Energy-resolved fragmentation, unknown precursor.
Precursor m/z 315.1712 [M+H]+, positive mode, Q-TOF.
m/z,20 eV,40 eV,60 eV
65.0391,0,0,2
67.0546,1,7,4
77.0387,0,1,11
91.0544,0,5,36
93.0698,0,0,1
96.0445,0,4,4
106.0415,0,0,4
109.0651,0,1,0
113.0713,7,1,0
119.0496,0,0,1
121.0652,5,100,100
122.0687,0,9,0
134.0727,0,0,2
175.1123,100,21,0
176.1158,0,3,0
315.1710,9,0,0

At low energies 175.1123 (C12H15O+) dominates the spectrum; 121.0652 (C8H9O+) does so at high energies.
{"fragments": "175.1123 C12H15O+, 121.0652 C8H9O+, 91.0544 C7H7+, 77.0387 C6H5+", "formula": "C18H22N2O3", "smiles": "COc1cccc(C2(C(=O)NCc3cc(C)no3)CCCC2)c1"}
